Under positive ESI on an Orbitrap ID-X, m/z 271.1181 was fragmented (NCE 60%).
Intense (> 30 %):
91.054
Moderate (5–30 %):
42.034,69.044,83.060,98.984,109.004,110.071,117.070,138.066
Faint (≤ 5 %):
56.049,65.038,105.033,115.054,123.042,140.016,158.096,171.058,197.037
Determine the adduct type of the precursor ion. [M+H]+. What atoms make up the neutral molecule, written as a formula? C14H14N4O2. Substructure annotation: benzene ring; imidazole; pyrimidine. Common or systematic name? 1-Benzyltheobromine. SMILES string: Cn1cnc2c1c(=O)n(Cc1ccccc1)c(=O)n2C.
